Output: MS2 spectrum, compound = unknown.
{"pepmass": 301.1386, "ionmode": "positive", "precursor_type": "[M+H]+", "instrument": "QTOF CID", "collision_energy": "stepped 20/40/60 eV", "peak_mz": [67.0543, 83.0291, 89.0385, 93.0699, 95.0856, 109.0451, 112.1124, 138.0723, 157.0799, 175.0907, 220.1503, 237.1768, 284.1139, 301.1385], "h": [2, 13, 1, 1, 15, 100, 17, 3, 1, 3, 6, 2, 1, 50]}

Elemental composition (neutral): C14H21FN2O2S. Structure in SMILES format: NCC1CCCCC1NS(=O)(=O)Cc1cccc(F)c1.
